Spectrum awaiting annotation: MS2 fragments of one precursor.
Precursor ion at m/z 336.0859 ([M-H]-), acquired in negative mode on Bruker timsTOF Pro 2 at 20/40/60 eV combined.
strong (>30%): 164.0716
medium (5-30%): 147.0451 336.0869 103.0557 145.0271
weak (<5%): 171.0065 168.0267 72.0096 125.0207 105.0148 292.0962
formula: C17H14F3NO3
smiles: C(c1ccccc1)C(NC(=O)Cc1cc(F)c(F)cc1F)C(=O)O
